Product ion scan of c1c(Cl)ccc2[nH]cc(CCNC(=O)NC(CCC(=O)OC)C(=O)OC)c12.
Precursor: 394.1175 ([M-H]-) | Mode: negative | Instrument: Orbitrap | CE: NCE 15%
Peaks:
+++ [30-100%]: m/z 153.029, 188.081, 219.031, 362.089, 185.055, 330.063, 356.105, 276.053
++ [5-30%]: m/z 288.053, 99.019, 41.998
